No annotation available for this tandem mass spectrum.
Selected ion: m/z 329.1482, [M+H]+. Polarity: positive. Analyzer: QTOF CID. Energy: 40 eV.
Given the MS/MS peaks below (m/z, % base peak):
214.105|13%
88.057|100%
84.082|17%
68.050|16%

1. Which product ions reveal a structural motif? 84.082 = tetrahydropyridinium (piperidine type)
2. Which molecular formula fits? C16H19F3N2O2
3. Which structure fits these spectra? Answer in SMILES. O=C(C1CC(F)CN1)N1CCC(Oc2ccc(F)cc2F)CC1
